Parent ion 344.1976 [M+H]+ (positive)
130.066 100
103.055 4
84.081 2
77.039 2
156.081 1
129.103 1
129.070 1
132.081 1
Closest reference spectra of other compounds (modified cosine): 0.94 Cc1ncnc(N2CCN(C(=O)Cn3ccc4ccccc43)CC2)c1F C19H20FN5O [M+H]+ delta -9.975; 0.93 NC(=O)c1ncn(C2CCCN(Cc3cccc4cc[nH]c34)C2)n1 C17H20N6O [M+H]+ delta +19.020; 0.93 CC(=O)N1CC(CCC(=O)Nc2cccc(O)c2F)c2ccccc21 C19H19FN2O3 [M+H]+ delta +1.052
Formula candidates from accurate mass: C14H28F3N3OS (-0.6 ppm), C16H26FN3O4 (-1.2 ppm), C19H25N3O3 (+2.1 ppm), C17H30NO4P (-2.7 ppm), C17H27F2N3S (+2.8 ppm); 40 CHNOPSFCl formulas within 10 ppm
Neutral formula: C19H25N3O3
Structural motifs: amide; lactam; benzene ring; piperazine
Structural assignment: CC(=O)N1CC(CCC(=O)N2CC(=O)NCC2(C)C)c2ccccc21
MS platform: Bruker timsTOF Pro 2
CE: 60 eV
CCS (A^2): 170.9
